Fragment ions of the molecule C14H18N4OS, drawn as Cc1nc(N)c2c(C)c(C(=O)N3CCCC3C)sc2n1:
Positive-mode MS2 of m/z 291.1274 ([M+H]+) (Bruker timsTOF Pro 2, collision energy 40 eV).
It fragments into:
strong (>30%): 137.0178 178.0443 206.0389
medium (5-30%): 165.0125 180.0600 274.1015 291.1281
Collision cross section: 170.8
